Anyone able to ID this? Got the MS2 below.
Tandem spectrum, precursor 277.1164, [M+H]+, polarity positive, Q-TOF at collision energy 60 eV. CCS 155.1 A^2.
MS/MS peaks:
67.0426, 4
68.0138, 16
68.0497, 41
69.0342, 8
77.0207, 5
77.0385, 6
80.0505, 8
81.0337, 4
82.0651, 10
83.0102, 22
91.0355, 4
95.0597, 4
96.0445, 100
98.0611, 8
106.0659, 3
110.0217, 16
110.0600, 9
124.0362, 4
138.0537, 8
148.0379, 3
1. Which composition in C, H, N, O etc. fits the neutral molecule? C12H15F3N2O2
2. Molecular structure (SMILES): CCc1noc(C)c1C(=O)N(CC(F)(F)F)C1CC1
